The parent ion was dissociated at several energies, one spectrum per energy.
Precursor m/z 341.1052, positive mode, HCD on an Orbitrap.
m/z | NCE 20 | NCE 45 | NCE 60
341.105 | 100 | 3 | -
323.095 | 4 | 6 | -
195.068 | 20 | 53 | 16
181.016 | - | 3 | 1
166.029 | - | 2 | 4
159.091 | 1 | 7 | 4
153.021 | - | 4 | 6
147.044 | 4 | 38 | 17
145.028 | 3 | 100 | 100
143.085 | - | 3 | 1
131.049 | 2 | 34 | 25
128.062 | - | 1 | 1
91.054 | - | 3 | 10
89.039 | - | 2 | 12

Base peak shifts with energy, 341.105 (C19H18ClN2O2+) first, then 145.028 (C9H5O2+) at the top of the ramp.
Adduct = [M+H]+
Formula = C19H17ClN2O2
Smiles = O=C(Nc1cccc(Cl)c1N1CCCC1)c1cc2ccccc2o1
